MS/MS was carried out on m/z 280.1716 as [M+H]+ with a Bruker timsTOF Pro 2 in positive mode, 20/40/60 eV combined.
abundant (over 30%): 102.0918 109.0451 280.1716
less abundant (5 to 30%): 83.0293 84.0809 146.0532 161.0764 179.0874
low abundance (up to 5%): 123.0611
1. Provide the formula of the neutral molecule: C16H22FNO2
2. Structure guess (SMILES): CC(CC(=O)N1CC(C(C)O)C1)Cc1cccc(F)c1
